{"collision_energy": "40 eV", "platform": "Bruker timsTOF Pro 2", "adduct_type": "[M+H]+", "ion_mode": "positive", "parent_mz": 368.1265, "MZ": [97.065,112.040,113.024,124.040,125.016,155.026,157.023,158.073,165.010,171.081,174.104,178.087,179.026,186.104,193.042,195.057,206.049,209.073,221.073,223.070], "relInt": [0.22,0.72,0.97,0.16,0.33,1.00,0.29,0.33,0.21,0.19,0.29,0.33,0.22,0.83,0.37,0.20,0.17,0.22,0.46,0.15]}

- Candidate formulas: C18H22ClNO5 (+1.6 ppm), C12H14F5N7O (+3.3 ppm), C9H21ClF3N7OS (+6.4 ppm), C11H22ClF4N5S (-7.7 ppm); 96 CHNOPSFCl formulas within 10 ppm
- Predicted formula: C18H22ClNO5
- Major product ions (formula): 221.073 C13H14ClO+, 193.042 C11H10ClO+, 155.026 C8H8ClO+, 113.024 C5H5O3+, 112.040 C5H6NO2+
- Substructure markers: 125.016 = chlorobenzyl
- Inferred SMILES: COc1ccc(Cl)cc1C1(CNC(=O)C2CC2C(=O)O)CCOCC1
